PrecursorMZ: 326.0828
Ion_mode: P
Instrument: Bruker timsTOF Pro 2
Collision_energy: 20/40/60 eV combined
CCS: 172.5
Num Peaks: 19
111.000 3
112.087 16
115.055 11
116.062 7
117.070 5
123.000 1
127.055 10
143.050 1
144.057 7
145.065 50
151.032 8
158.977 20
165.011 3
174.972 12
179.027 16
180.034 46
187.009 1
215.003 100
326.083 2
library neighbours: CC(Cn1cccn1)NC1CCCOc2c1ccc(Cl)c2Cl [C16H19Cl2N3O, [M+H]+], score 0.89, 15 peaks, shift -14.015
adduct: [M+H]+
formula: C15H17Cl2N3O
fragments: 215.003 C10H9Cl2O+; 179.027 C10H8ClO+; 174.972 C7H5Cl2O+; 165.011 C9H6ClO+; 158.977 C7H5Cl2+; 151.032 C9H8Cl+; 145.065 C10H9O+; 112.087 C5H10N3+
name: 8,9-dichloro-N-[2-(1H-pyrazol-1-yl)ethyl]-2,3,4,5-tetrahydro-1-benzoxepin-5-amine
smiles: Clc1ccc2c(c1Cl)OCCCC2NCCn1cccn1
